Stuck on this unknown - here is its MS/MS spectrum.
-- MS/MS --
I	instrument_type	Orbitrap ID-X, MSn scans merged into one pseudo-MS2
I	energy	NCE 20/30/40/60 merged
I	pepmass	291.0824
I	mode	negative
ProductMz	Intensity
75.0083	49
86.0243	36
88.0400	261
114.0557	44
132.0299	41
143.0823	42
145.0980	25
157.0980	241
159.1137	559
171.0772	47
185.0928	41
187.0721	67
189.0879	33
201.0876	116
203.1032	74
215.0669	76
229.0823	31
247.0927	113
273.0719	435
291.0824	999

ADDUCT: [M-H]-
NEUTRAL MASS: 292.0907
PRECURSOR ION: C10H15N2O8-
FRAGMENTS: 273.0719 C10H13N2O7-; 247.0927 C9H15N2O6-; 215.0669 C8H11N2O5-; 203.1032 C8H15N2O4-; 201.0876 C8H13N2O4-; 159.1137 C7H15N2O2-; 157.0980 C7H13N2O2-; 88.0400 C3H6NO2-
NEUTRAL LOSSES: H2O (water) to 273.0719; CO2 (carbon dioxide) to 247.0927
FORMULA: C10H16N2O8
RDBE: 4
CLASS: Organic acids and derivatives > Carboxylic acids and derivatives > Tetracarboxylic acids and derivatives
NP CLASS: Amino acids and Peptides > Small peptides > Aminoacids
GROUPS: carboxylic acid, tertiary amine
SMILES: C(=O)(O)CN(CCN(CC(=O)O)CC(=O)O)CC(=O)O
NAME: EDTA
